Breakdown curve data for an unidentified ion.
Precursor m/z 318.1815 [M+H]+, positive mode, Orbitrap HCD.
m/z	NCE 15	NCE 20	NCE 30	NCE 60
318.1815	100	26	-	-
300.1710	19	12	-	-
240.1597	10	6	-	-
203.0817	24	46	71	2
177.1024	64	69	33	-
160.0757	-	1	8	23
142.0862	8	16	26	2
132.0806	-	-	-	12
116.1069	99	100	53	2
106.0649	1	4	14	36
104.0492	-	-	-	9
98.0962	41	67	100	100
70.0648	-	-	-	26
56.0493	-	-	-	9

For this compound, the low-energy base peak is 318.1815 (C17H24N3O3+) and the high-energy base peak is 98.0962 (C6H12N+).
Dominant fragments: 300.1710 C17H22N3O2+; 203.0817 C11H11N2O2+; 177.1024 C10H13N2O+; 160.0757 C10H10NO+; 142.0862 C7H12NO2+; 132.0806 C9H10N+; 116.1069 C6H14NO+; 106.0649 C7H8N+. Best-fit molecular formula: C17H23N3O3. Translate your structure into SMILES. CC1(O)CCCN(C(=O)NC2CCN(c3ccccc3)C2=O)C1.
